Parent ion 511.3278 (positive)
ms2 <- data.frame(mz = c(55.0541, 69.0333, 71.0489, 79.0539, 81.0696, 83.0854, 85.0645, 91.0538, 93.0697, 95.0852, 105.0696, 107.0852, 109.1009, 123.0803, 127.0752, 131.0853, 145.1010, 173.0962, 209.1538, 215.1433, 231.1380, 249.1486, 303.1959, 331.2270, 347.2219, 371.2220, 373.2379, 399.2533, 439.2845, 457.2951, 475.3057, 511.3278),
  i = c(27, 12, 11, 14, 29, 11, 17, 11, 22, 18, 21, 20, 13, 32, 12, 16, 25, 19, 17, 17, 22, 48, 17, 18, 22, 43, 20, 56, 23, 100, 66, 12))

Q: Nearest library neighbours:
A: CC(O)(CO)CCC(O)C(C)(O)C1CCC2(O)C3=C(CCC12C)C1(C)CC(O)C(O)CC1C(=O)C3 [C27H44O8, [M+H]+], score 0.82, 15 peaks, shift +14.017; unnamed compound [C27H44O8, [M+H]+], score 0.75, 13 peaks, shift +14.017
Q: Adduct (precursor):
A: [M+H]+
Q: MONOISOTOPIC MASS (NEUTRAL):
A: 510.3193
Q: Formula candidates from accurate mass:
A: C29H50O3S2 (+0.8 ppm), C28H46O8 (+2.5 ppm), C29H45ClF2N2O (+3.3 ppm); 56 CHNOPSFCl formulas within 5 ppm
Q: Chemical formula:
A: C28H46O8
Q: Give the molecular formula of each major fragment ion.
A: 475.3057 C28H43O6+; 457.2951 C28H41O5+; 399.2533 C25H35O4+
Q: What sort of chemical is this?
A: Lipids and lipid-like molecules > Steroids and steroid derivatives > Bile acids, alcohols and derivatives
Q: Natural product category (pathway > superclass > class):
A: Terpenoids > Steroids
Q: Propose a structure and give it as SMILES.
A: CC(CC(O)C(C)(O)C1CCC2(O)C3=CC(=O)C4CC(O)C(O)CC4(C)C3CCC12C)C(C)(O)CO
Q: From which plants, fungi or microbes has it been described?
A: Chenopodium quinoa
Q: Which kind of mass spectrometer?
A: Orbitrap ID-X, MSn scans merged into one pseudo-MS2
Q: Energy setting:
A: stepped or merged NCE 15/20/40/60
